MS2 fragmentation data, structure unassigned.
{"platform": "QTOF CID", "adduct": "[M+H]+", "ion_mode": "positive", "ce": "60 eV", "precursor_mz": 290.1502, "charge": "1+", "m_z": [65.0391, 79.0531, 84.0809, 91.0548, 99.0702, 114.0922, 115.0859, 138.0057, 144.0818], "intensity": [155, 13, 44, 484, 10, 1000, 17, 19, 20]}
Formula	C15H19N3O3
Smiles	COc1cccc(-c2noc(CN3CCOCC3C)n2)c1
Name	4-{[3-(3-methoxyphenyl)-1,2,4-oxadiazol-5-yl]methyl}-3-methylmorpholine
